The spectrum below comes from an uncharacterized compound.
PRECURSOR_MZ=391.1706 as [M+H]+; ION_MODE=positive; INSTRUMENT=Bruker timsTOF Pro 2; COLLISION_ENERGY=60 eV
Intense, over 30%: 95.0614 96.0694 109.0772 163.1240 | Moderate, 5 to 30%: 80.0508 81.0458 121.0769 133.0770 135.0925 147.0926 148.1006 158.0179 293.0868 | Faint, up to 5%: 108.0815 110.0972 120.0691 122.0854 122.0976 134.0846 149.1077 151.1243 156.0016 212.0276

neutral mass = 390.1623
precursor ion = C20H25ClFN4O+
fragments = 293.0868 C15H15ClFN2O+; 158.0179 C7H6ClFN+; 96.0694 C5H8N2+
formula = C20H24ClFN4O
rdbe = 10
groups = lactam, tertiary amine, benzene ring, piperidine, imidazole, aryl fluoride, aryl chloride
smiles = Cn1ccnc1CC1CCN(C2CCN(c3ccc(F)c(Cl)c3)C2=O)CC1
